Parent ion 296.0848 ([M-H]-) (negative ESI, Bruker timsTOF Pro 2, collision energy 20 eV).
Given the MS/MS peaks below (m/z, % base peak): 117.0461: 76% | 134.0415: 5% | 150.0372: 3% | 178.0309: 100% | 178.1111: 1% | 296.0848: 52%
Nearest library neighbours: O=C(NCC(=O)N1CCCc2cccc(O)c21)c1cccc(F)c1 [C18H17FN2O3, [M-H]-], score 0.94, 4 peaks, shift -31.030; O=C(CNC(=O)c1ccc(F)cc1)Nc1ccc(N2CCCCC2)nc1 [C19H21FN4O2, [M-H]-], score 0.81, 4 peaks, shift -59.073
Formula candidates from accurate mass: C10H20ClN3O3S (+2.3 ppm), C16H12FN3O2 (+2.4 ppm), C8H16F5N3OS (-4.5 ppm), C11H18F2NO4P (-7.0 ppm), C11H10F3N7 (-9.8 ppm); 36 CHNOPSFCl formulas within 10 ppm
Elemental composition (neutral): C16H12FN3O2
Structure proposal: c1cc(F)ccc1C(=O)NCC(=O)Nc1cccc(C#N)c1
Name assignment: N-(3-cyanophenyl)-2-[(4-fluorophenyl)formamido]acetamide
